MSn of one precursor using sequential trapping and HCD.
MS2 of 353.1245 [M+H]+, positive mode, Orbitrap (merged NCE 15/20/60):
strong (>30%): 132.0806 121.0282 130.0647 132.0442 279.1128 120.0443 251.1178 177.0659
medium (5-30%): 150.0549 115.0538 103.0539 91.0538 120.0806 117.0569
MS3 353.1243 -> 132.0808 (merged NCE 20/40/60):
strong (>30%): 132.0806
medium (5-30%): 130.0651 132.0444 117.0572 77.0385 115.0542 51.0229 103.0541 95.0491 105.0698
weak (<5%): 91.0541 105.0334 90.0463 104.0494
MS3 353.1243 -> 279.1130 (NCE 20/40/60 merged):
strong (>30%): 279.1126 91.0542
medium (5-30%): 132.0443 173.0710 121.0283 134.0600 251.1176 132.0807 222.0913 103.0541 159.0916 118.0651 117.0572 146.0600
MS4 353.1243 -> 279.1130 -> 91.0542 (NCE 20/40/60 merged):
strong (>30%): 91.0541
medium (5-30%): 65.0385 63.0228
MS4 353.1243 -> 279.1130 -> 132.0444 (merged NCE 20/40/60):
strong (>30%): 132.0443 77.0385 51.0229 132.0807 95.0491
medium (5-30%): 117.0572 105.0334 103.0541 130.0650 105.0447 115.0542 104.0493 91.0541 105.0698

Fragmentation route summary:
C18H17N4O4+ -(C9H7N3O4)-> C9H10N+
MolecularFormula: C18H16N4O4
Report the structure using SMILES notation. c1cccc2nnn(CC(=O)NC(Cc3ccccc3)C(=O)O)c(=O)c12
